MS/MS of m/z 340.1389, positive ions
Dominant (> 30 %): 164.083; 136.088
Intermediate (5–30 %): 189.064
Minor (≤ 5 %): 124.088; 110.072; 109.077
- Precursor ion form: [M+H]+
- Neutral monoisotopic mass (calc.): 339.1307
- Formulas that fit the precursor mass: C10H22N5O6P (+2.5 ppm), C15H16F3N5O (+2.7 ppm), C9H21ClF3N5O3 (+9.2 ppm); 48 CHNOPSFCl formulas within 10 ppm
- Provide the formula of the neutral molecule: C15H16F3N5O
- Main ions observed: 189.064 C8H8F3N2+, 164.083 C8H10N3O+
- Neutral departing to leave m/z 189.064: C7H9N3O
- Which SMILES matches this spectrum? Cc1ccc(N(C)C(=O)Cn2nc(C(F)(F)F)c3c2CCC3)nn1
- Instrument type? Bruker timsTOF Pro 2
- Energy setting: 40 eV
- Collision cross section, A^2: 172.1
